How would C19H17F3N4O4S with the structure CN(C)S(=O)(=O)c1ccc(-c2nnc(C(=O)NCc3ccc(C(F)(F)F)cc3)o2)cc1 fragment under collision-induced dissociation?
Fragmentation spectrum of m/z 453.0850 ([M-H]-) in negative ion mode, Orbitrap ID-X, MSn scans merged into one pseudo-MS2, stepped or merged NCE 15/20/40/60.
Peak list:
<mzs>41.9983 101.0271 144.0329 252.0449</mzs>
<intensities>100 3 16 40</intensities>
